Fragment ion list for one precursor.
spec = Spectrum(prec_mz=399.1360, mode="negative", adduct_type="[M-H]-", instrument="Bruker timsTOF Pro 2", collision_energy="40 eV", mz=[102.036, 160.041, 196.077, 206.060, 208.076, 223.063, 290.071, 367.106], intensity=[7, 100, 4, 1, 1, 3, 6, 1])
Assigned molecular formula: C24H20N2O4
Canonical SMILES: COc1ccccc1C(NC(=O)c1ccc2c(c1)C(=O)N(C)C2=O)c1ccccc1
